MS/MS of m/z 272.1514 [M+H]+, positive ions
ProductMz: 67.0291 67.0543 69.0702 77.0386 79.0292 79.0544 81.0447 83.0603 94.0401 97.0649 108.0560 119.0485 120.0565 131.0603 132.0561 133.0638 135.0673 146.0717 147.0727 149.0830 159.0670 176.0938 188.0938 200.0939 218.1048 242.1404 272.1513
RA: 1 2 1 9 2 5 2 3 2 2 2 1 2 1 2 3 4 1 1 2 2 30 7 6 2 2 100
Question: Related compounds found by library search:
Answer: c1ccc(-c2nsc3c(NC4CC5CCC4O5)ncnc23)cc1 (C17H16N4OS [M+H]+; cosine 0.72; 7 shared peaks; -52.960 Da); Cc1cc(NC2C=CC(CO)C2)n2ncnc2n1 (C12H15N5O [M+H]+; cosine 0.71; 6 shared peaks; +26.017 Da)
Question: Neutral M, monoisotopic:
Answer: 271.1433
Question: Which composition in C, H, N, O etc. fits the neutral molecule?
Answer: C14H17N5O
Question: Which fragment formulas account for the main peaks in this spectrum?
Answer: 200.0939 C10H10N5+; 188.0938 C9H10N5+; 176.0938 C8H10N5+; 79.0544 C6H7+; 77.0386 C6H5+
Question: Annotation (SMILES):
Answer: Cc1ccn(-c2ccc(NCC3C4COCC34)nn2)n1
Question: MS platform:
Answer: Bruker timsTOF Pro 2
Question: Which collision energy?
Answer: stepped 20/40/60 eV
Question: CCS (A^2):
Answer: 168.7
